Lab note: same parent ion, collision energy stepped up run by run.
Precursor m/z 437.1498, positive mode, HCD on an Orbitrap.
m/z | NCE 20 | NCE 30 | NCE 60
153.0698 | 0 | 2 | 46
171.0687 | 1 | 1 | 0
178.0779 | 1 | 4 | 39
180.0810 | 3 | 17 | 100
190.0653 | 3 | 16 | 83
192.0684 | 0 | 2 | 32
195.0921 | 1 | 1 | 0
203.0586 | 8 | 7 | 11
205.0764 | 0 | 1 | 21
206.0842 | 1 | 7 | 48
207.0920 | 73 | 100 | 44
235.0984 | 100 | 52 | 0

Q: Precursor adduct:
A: [M+H]+
Q: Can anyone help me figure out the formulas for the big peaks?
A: 235.0984 C14H11N4+, 207.0920 C14H11N2+, 203.0586 C8H12ClN2O2+, 153.0698 C12H9+
Q: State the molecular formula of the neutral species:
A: C22H21ClN6O2
Q: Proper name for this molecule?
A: Losartan carboxylic acid
Q: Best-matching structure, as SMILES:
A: CCCCc1nc(Cl)c(C(=O)O)n1Cc1ccc(-c2ccccc2-c2nn[nH]n2)cc1
